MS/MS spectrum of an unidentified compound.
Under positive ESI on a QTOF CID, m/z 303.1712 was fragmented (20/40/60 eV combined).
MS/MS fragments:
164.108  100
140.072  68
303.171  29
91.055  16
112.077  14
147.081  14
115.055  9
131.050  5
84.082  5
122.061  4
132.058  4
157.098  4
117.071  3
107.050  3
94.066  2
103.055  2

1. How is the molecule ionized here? [M+H]+
2. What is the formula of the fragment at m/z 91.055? C7H7+
3. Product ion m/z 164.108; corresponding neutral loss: C7H9NO2
4. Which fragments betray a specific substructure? 84.082 = tetrahydropyridinium (piperidine type)
5. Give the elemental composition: C17H22N2O3
6. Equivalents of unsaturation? 8
7. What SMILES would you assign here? COc1cccc(C2(NC(=O)C3CCN(C)C(=O)C3)CC2)c1
